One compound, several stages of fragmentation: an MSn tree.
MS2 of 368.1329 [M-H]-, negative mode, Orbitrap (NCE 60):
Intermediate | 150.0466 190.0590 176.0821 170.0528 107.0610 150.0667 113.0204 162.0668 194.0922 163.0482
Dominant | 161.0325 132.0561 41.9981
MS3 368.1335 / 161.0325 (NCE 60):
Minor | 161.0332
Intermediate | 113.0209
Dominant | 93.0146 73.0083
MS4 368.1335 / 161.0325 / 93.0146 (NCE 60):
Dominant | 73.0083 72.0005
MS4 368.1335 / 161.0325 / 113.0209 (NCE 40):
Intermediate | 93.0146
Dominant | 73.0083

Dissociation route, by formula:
C16H17F3N5O2-, minus C10H13N3O2 gives C6H4F3N2-, minus FHN2 gives C6H3F2-
Formula: C16H18F3N5O2
Smiles: CC1Cc2c(C(=O)N3CCc4[nH]nc(C(F)(F)F)c4C3)n[nH]c2C(C)O1
